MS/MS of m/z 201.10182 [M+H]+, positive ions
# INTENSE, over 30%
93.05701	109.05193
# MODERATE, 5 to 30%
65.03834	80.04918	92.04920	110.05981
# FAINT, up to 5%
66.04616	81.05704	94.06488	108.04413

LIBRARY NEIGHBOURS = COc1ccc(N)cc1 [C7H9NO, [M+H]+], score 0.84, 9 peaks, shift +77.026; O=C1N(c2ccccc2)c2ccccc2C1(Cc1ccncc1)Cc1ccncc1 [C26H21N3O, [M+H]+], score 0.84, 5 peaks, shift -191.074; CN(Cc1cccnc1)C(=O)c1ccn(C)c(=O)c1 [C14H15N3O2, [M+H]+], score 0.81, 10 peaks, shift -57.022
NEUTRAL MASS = 200.0950
FORMULA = C12H12N2O
PRECURSOR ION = C12H13N2O+
FRAGMENTS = 110.05981 C6H8NO+; 109.05193 C6H7NO+; 93.05701 C6H7N+
RDBE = 8
SMILES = Oc1ccccc1NCc1ccccn1
INSTRUMENT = Orbitrap ID-X
COLLISION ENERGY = NCE 60
